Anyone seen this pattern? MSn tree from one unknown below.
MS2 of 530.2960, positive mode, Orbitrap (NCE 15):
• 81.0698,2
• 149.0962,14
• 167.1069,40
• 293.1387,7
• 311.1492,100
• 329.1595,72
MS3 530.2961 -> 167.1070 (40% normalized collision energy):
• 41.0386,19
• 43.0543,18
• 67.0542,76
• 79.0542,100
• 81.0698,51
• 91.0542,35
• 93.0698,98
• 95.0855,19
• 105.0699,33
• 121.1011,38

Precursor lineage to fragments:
C26H44NO10+ -(C16H29NO8)-> C10H15O2+
{"adduct": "[M+NH4]+", "formula": "C26H40O10", "class": "Lipids and lipid-like molecules > Saccharolipids", "np_class": "Terpenoids; Sesquiterpenoids", "smiles": "CC(C)(O)C1CC=C(C(=O)OCC2OC(OC(=O)C3=CCC(C(C)(C)O)CC3)C(O)C(O)C2O)CC1", "name": "Cuniloside B", "main_genus": "Eucalyptus"}
